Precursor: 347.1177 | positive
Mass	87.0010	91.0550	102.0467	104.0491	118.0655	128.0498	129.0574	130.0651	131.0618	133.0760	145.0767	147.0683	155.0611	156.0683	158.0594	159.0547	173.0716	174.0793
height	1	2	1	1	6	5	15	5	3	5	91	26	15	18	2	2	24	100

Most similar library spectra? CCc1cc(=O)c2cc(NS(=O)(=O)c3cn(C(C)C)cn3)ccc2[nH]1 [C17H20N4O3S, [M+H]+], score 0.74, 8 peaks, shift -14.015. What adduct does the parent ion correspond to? [M+H]+. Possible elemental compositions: C16H18N4O3S (+1.3 ppm), C12H26O7S2 (-4.5 ppm), C9H23N4O6PS (+8.2 ppm), C12H20F2O9 (+8.3 ppm); 90 CHNOPSFCl formulas within 10 ppm. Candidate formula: C16H18N4O3S. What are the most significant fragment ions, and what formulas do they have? 174.0793 C10H10N2O+; 173.0716 C10H9N2O+; 145.0767 C9H9N2+. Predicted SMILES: Cc1cc2cc(NS(=O)(=O)c3cn(C(C)C)cn3)ccc2[nH]c1=O. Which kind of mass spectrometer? Bruker timsTOF Pro 2. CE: 60 eV. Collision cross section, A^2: 187.9.
